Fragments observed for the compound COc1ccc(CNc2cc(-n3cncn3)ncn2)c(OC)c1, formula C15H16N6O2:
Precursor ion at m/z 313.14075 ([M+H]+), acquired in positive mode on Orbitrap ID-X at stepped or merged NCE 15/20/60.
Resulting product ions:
STRONG (>30%):
121.06426 [C8H9O+], 151.07515 [C9H11O2+]
MEDIUM (5-30%):
91.05376 [C7H7+], 139.07493 [C8H11O2+], 148.06126 [C6H6N5+], 175.07265 [C7H7N6+], 313.14014 [C15H17N6O2+]
WEAK (<5%):
94.03947 [C4H4N3+], 95.04866 [C6H7O+], 149.07044
